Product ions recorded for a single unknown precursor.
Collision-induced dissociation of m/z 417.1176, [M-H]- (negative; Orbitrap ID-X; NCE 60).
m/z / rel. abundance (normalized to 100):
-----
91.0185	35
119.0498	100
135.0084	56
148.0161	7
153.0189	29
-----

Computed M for [M-H]-: 417.1176 + 1.0073 = 418.1249
Candidates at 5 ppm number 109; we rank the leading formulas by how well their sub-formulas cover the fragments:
C14H19FN6O8 +0.1 ppm, 100%
C20H25F3O2S2 +0.2 ppm, 100%
C21H22O9 -3.6 ppm, 100%
Result: C21H22O9 (-3.6 ppm, RDBE 11). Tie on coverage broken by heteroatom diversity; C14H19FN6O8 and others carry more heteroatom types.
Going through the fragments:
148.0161 C8H4O3-, loss of C13H17O6
135.0084 C7H3O3-, loss of C14H18O6
119.0498 C8H7O-, loss of C13H14O8
91.0185 C6H3O-, loss of C15H18O8
NP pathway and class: Shikimates and Phenylpropanoids > Flavonoids > Flavanones
Reported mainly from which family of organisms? Fabaceae
Our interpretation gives Liquiritin (C21H22O9): O=C1CC(c2ccc(OC3OC(CO)C(O)C(O)C3O)cc2)Oc2cc(O)ccc21
